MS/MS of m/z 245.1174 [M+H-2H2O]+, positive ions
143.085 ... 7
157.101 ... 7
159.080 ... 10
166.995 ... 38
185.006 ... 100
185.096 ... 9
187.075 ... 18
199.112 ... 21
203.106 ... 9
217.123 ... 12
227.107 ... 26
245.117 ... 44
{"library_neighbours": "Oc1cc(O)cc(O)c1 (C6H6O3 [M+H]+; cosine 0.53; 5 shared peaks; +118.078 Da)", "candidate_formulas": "C11H16F4N4 (+0.5 ppm), C15H20O5 (+0.6 ppm), C13H22F2O2S (+1.4 ppm); 11 CHNOPSFCl formulas within 5 ppm", "formula": "C15H20O5", "precursor_ion": "C15H17O3+", "fragments": "227.107 C15H15O2+; 217.123 C14H17O2+; 203.106 C13H15O2+; 199.112 C14H15O+; 187.075 C12H11O2+; 185.096 C13H13O+; 159.080 C11H11O+; 157.101 C12H13+", "class": "Prenol lipids", "np_class": "Terpenoids; Sesquiterpenoids", "smiles": "C=C1C(=O)OC2OC3(C)CCC4C(C)CCC1C24OO3", "name": "Artemisitene", "main_family": "Asteraceae", "instrument": "Orbitrap ID-X", "collision_energy": "NCE 20"}
